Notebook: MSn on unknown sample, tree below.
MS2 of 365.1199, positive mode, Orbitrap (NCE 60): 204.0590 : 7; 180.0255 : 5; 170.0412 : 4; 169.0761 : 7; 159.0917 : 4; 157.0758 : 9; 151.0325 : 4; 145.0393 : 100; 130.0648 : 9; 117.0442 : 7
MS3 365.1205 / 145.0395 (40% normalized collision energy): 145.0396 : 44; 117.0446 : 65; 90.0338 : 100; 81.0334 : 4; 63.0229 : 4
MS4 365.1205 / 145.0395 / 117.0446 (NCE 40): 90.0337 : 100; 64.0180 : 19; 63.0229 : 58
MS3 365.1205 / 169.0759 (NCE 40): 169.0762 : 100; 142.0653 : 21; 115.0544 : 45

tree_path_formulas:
C20H15F2N4O+, minus C9H6F2N2O gives C11H9N2+
1. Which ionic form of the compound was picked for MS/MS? [M+H]+
2. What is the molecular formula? C20H14F2N4O
3. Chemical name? 4,7-difluoro-2-{1-phenyl-1H,4H,5H,6H-pyrrolo[3,4-c]pyrazole-5-carbonyl}-1H-indole
4. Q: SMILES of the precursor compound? c1c(C(=O)N2Cc3cnn(-c4ccccc4)c3C2)[nH]c2c(F)ccc(F)c12
